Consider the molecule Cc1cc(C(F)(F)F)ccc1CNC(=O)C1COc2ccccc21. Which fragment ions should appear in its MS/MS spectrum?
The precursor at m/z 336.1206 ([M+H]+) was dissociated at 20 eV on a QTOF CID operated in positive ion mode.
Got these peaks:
119.049	15
131.050	2
148.076	2
173.057	100
176.071	4
190.084	2
288.120	2
291.100	5
316.115	14
336.121	45
